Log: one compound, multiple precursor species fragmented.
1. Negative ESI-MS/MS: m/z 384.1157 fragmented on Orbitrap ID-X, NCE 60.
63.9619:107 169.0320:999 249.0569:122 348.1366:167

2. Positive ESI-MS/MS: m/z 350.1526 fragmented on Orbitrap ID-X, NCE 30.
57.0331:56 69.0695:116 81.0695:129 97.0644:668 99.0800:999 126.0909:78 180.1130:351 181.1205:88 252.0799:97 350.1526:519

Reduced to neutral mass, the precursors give 349.1463 from 384.1157 as [M+Cl]-; 349.1453 from 350.1526 as [M+H]+.
Composition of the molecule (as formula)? C17H23N3O3S
Which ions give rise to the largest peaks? from the [M+H]+ precursor, 180.1130 C9H14N3O+; 99.0800 C6H11O+; 97.0644 C6H9O+; 81.0695 C6H9+; 69.0695 C5H9+
In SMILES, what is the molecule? Cc1ccc(C)c(S(=O)(=O)Nc2cnn(CC3CCOCC3)c2)c1
